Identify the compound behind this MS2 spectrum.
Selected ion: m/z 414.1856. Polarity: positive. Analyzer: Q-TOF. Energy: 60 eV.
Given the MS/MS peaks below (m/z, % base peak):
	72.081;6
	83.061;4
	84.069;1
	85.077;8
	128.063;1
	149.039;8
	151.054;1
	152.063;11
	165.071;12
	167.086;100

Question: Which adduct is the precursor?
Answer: [M+H]+
Question: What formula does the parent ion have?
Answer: C22H28N3O3S+
Question: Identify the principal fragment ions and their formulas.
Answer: 167.086 C13H11+; 165.071 C13H9+; 152.063 C12H8+; 85.077 C4H9N2+; 72.081 C4H10N+
Question: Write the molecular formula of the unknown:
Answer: C22H27N3O3S
Question: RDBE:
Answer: 11
Question: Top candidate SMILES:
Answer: O=C(Cc1ccc(-c2ccccc2)cc1)N1CCN(S(=O)(=O)N2CCCC2)CC1
